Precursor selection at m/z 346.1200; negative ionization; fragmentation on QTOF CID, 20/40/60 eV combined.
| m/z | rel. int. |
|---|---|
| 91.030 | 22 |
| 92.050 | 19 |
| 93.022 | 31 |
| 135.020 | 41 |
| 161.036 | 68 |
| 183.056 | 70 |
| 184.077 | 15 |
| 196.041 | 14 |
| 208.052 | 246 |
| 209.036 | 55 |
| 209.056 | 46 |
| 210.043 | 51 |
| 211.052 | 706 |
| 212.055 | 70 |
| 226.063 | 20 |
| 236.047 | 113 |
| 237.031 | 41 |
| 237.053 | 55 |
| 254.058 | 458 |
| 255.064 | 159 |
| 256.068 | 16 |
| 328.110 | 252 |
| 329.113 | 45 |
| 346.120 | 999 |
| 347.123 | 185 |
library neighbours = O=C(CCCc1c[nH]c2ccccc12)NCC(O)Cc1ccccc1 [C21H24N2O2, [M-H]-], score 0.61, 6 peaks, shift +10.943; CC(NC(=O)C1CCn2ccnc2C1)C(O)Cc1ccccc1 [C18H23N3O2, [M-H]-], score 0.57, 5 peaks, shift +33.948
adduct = [M-H]-
formula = C20H17N3O3
neutral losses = H2O (water) to 328.110, C7H8 (toluene) to 254.058
smiles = NC(=O)c1ccccc1NC(=O)c1ccc(OCc2ccccc2)nc1
